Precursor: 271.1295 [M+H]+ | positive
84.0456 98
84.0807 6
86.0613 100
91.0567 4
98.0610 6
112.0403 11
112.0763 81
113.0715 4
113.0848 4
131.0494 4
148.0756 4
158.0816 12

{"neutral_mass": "270.1216", "candidate_formulas": "C12H24ClFOS (+0.7 ppm), C9H19FN2O6 (-1.8 ppm), C12H18N2O5 (+2.4 ppm), C10H20F2N2O2S (+3.2 ppm); 22 CHNOPSFCl formulas within 10 ppm", "formula": "C12H18N2O5", "fragments": "158.0816 C7H12NO3+; 148.0756 C9H10NO+; 112.0763 C6H10NO+; 112.0403 C5H6NO2+; 98.0610 C5H8NO+; 86.0613 C4H8NO+; 84.0807 C5H10N+; 84.0456 C4H6NO+", "smiles": "CCN1CC(C(=O)N2CCOC(C(=O)O)C2)CC1=O", "instrument": "Bruker timsTOF Pro 2", "collision_energy": "60 eV", "ccs": "160.3"}
